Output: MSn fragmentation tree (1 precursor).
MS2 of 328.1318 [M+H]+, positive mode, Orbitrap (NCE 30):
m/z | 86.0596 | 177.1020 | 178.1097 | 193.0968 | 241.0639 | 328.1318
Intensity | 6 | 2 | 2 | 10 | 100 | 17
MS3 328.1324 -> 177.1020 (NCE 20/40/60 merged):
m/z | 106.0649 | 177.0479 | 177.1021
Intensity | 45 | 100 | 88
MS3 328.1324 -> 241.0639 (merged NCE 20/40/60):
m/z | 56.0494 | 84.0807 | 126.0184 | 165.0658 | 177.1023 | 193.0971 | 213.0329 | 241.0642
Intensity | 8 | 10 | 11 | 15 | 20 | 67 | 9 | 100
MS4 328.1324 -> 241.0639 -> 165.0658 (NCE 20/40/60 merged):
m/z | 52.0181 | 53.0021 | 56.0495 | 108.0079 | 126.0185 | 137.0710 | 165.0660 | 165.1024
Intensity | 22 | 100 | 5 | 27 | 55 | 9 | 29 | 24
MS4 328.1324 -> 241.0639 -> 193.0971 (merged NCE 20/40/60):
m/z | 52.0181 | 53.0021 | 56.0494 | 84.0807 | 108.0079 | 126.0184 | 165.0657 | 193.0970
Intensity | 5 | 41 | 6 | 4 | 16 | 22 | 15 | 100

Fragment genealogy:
C14H22N3O4S+ -(C4H9NO3S)-> C10H13N2O+
C14H22N3O4S+ -(C4H9NO)-> C10H13N2O3S+ -(OS)-> C10H13N2O2+
- Neutral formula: C14H21N3O4S
- SMILES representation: CCN1CCCn2cc(S(=O)(=O)N3CCOCC3)cc2C1=O
- Compound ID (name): 2-ETHYL-8-(MORPHOLINE-4-SULFONYL)-1H,2H,3H,4H,5H-PYRROLO[1,2-A][1,4]DIAZEPIN-1-ONE
